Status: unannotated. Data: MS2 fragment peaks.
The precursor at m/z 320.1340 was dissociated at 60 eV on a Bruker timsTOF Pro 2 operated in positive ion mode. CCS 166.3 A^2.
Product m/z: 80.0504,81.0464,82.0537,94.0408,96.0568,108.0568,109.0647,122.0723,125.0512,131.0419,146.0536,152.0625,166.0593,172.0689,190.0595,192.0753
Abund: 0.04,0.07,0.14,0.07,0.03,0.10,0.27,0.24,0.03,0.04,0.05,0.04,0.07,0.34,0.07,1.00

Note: [M+H]+ assumed; M = 320.1340 - 1.0073 = 319.1267 Da.
Formula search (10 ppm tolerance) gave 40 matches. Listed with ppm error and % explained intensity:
C12H16F3N5O2 +3.5 ppm, 100%
C15H15F2N5O +7.1 ppm, 100%
C17H16F3N3 -9.1 ppm, 100%
Candidates C12H16F3N5O2 and C17H16F3N3 explain the spectrum equally; C12H16F3N5O2 is correct (+3.5 ppm, RDBE 6).
Peak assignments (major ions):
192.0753 C7H9F3N3+, loss of C5H8N2O2
190.0595 C7H7F3N3+, loss of C5H10N2O2
166.0593 C5H7F3N3+, loss of C7H10N2O2
131.0419 C5H5F2N2+, loss of C7H12FN3O2
82.0537 C4H6N2+, loss of C8H11F3N3O2
Spectrum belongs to 3-cyclopropyl-1-(2-{[1-(2,2,2-trifluoroethyl)-1H-pyrazol-3-yl]amino}propanoyl)urea (C12H16F3N5O2); structure given as CC(Nc1ccn(CC(F)(F)F)n1)C(=O)NC(=O)NC1CC1.
